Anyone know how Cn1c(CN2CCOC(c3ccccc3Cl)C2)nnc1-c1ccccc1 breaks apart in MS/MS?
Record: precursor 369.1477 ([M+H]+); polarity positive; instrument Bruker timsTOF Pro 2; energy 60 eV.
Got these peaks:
strong (>30%): 103.055 125.016 130.066 139.032 144.082 145.089 160.088 180.059 210.069
medium (5-30%): 77.039 115.055 116.062 117.058 117.071 118.066 128.063 151.019 151.032 152.027 164.027
